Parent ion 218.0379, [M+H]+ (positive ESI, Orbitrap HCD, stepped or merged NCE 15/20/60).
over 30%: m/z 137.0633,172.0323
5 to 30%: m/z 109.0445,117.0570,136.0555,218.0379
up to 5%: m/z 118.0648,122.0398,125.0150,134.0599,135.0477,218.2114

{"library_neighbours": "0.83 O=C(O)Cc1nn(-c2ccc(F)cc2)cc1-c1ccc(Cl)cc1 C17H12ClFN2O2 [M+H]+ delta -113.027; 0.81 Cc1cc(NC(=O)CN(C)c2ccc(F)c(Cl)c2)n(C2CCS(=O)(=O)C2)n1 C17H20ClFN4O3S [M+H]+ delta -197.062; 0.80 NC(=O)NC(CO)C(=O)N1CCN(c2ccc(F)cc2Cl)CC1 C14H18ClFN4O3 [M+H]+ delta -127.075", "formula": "C9H9ClFNO2", "neutral_losses": "CH2O2 (formic acid (or H2O + CO)) to 172.0323", "groups": "carboxylic acid; primary amine; benzene ring; aryl fluoride; aryl chloride", "smiles": "NC(Cc1c(F)cccc1Cl)C(=O)O", "name": "2-CHLORO-6-FLUORO-DL-PHENYLALANINE"}
